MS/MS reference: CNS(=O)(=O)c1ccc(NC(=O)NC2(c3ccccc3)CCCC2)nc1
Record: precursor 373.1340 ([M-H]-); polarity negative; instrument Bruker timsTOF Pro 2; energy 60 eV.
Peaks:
# Ion m/z;intensity;assignment
77.9645;3.7;NO2S-
92.0376;23.9;C5H4N2-
93.0447;100.0;C5H5N2-
108.0320;20.7;
155.9991;4.7;C5H4N2O2S-
186.0350;21.6;
